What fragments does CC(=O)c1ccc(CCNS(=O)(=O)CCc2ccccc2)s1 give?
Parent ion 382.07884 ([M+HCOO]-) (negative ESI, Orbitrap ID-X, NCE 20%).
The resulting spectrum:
ABUNDANT (> 30 %) at m/z 139.02156	232.00960.
LESS ABUNDANT (5–30 %) at m/z 336.07291 [C16H18NO3S2-].
